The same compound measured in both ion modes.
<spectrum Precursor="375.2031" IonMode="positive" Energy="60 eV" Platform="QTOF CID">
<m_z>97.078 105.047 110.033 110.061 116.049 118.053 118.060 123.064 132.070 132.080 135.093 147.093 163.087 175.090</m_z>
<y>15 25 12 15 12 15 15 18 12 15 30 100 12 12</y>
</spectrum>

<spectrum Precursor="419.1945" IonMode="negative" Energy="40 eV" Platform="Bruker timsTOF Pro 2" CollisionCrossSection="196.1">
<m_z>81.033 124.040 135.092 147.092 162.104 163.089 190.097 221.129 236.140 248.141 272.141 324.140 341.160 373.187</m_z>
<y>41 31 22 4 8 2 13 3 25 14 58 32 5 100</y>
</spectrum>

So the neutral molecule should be 374.1958 from 375.2031 as [M+H]+; 374.1963 from 419.1945 as [M+HCOO]-.
{"formula": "C19H26N4O4", "fragments": "from the [M+H]+ precursor, 147.093 C9H11N2+; 135.093 C8H11N2+; 118.053 C7H6N2+; 105.047 C6H5N2+; 97.078 C5H9N2+", "smiles": "COCCN1C(=O)CC(CNC(=O)c2cocc2C)C1c1cnn(C)c1C"}
